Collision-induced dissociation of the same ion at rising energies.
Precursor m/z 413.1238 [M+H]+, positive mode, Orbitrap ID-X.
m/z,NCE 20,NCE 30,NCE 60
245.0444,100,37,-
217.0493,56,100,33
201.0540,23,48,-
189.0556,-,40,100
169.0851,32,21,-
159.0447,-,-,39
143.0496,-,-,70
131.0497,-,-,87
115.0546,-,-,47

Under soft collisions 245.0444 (C13H9O5+) leads; under hard collisions 189.0556 (C11H9O3+) leads.
Formula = C22H20O8
Class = Lignan lactones
Smiles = COc1cc(C2c3cc4c(cc3C(=O)C3COC(=O)C32)OCO4)cc(OC)c1OC
Name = Podophyllotoxone
Reported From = Sinopodophyllum hexandrum, Podophyllum peltatum and others
